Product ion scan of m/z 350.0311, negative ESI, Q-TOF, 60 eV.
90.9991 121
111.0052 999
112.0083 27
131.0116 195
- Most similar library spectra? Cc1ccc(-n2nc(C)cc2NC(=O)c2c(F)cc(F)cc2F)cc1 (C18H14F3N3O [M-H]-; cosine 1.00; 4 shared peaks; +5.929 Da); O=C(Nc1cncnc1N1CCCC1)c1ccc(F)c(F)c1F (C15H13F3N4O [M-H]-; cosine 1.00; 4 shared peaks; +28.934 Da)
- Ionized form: [M-H]-
- MolecularFormula: C16H9ClF3N3O
- RDBE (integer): 12
- Assigned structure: O=C(Nc1ccnn1-c1ccc(Cl)cc1)c1c(F)cc(F)cc1F
- Give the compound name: N-[1-(4-chlorophenyl)-1H-pyrazol-5-yl]-2,4,6-trifluorobenzamide
